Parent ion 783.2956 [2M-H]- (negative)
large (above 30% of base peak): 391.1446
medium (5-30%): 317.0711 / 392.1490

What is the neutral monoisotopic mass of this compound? 392.1518
Neutral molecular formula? C18H24N4O4S
Annotation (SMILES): CC(C)(C)OC(=O)NCc1ccc2c(c1)CCC2NS(=O)(=O)c1cn[nH]c1
MS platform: Bruker timsTOF Pro 2
CE: 20 eV
CCS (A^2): 266.9
